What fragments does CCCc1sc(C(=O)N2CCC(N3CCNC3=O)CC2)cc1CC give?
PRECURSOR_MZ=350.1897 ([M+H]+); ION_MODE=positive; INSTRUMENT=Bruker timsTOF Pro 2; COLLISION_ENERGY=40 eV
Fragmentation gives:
m/z (Th): 87.0550; 124.0346; 125.0714; 152.0294; 181.0689; 183.0660; 196.1087
height: 0.021; 0.044; 0.022; 0.067; 1.000; 0.052; 0.023
Collision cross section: 185.9
